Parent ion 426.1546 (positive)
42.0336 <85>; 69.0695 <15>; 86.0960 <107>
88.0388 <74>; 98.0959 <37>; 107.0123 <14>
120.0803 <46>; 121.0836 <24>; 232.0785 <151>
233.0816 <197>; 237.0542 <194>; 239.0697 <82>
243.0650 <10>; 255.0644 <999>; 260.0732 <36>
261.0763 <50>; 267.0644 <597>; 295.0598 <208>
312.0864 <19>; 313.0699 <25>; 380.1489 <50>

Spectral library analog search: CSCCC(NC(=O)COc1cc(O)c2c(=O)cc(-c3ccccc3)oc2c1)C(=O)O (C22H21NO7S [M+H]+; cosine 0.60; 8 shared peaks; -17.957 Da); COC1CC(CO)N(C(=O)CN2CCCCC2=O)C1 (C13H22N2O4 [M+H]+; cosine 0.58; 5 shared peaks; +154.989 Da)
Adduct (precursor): [M+H]+
Neutral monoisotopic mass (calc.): 425.1475
Which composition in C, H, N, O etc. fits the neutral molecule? C23H23NO7
Identify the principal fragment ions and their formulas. 295.0598 C17H11O5+; 267.0644 C16H11O4+; 255.0644 C15H11O4+; 237.0542 C15H9O3+; 86.0960 C5H12N+
Fingerprint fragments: 86.0960 = leucine/isoleucine immonium
Which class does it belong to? Flavonoids / Flavones
What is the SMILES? CC(C)CC(NC(=O)COc1cc(O)c2c(=O)cc(-c3ccccc3)oc2c1)C(=O)O
Instrument: Orbitrap ID-X
Collision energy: NCE 45
